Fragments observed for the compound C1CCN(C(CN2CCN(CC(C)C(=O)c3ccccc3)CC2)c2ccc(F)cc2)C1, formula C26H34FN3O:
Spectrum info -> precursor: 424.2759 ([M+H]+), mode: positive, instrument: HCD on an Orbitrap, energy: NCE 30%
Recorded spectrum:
353.203 : 13 (C22H26FN2O+)
221.145 : 3 (C13H18FN2+)
219.130 : 100 (C13H16FN2+)
192.119 : 9 (C12H15FN+)
105.034 : 6 (C7H5O+)
97.076 : 2 (C5H9N2+)
